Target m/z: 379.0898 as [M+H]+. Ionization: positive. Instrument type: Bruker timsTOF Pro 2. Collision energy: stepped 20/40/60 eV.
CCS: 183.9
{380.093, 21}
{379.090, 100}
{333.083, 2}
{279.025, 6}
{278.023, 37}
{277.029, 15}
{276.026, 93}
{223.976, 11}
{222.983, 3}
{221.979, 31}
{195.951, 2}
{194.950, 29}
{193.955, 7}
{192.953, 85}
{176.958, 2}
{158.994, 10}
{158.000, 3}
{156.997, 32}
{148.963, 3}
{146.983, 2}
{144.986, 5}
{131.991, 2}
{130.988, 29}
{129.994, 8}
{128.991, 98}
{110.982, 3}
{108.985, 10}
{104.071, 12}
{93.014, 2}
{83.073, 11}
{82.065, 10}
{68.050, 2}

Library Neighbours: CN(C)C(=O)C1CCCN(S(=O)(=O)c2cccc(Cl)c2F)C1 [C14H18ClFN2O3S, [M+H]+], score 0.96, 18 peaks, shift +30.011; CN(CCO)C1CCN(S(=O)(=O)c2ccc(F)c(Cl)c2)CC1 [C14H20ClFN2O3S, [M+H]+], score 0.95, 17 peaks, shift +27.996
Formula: C15H20ClFN2O4S
Precursor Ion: C15H21ClFN2O4S+
Smiles: CCN(CC(=O)O)C1CCN(S(=O)(=O)c2cccc(Cl)c2F)CC1
